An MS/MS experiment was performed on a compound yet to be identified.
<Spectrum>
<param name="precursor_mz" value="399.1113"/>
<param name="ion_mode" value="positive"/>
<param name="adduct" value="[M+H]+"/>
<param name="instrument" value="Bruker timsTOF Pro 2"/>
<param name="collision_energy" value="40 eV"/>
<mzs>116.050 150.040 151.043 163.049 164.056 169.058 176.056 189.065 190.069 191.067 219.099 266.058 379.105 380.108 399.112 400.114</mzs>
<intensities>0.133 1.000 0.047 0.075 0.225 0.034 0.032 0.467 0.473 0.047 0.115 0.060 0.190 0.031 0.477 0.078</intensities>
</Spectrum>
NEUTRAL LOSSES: FH (hydrogen fluoride) to 379.105
FORMULA: C17H17F3N4O2S
GROUPS: nitrile; sulfonamide; benzene ring; imidazole; trifluoromethyl
SMILES: N#Cc1cccc(CS(=O)(=O)NCC2CCc3nc(C(F)(F)F)cn3C2)c1
